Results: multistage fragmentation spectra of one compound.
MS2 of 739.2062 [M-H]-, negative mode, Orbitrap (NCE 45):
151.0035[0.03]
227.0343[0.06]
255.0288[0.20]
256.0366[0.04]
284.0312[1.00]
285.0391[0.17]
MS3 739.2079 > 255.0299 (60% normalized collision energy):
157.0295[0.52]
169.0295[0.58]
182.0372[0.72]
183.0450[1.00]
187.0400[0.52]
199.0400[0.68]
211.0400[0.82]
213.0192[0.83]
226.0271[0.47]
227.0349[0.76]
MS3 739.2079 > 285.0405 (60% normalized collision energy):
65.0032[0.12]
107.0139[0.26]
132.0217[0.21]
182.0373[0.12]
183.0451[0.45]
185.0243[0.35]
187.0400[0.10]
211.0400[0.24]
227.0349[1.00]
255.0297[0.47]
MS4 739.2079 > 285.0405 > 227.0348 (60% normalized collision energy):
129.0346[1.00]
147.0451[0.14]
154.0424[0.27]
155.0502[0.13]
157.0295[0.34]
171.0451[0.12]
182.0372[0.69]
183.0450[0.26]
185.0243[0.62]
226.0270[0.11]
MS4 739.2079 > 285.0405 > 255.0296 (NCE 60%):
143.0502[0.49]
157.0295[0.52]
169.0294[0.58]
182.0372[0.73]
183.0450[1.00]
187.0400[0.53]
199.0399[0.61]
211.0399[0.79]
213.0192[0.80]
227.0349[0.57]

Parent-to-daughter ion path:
C33H39O19- -(C19H32O14)-> C14H7O5-
C33H39O19- -(C18H30O13)-> C15H9O6- -(C2H2O2)-> C13H7O4-
C33H39O19- -(C18H30O13)-> C15H9O6- -(CH2O)-> C14H7O5-
Top-ranked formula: C33H40O19. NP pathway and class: Shikimates and Phenylpropanoids; Flavonoids. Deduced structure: CC1OC(OCC2OC(Oc3c(-c4ccc(O)cc4)oc4cc(O)cc(O)c4c3=O)C(OC3OC(C)C(O)C(O)C3O)C(O)C2O)C(O)C(O)C1O. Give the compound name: Clitorin.
